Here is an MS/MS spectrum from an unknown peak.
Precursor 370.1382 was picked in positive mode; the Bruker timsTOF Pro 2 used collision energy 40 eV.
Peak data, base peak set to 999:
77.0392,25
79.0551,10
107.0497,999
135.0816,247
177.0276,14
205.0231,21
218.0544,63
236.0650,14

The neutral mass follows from [M+H]+ as 370.1382 - 1.0073 = 369.1309 Da.
10 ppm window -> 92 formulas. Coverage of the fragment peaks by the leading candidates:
C12H16FN9O4 0.0 ppm, 100%
C14H19F4N3O4 -0.7 ppm, 100%
C17H18F3N3O3 +2.4 ppm, 100%
C15H15N9O3 +3.1 ppm, 100%
C19H19N3O5 -4.2 ppm, 100%
Explained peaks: C17H18F3N3O3 ties C15H15N9O3. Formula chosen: C17H18F3N3O3 (+2.4 ppm, RDBE 9).
Proposed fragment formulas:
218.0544 C8H7F3N3O+, loss of C9H12O2
107.0497 C7H7O+, loss of C10H12F3N3O2; hydroxybenzyl
Fragments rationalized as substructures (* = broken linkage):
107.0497 *Cc1ccc(O)cc1
Record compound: N-[1-(4-hydroxyphenyl)propan-2-yl]-N-methyl-6-(2,2,2-trifluoroethoxy)pyridazine-3-carboxamide [C17H18F3N3O3] c1cc(CC(C)N(C)C(=O)c2ccc(OCC(F)(F)F)nn2)ccc1O
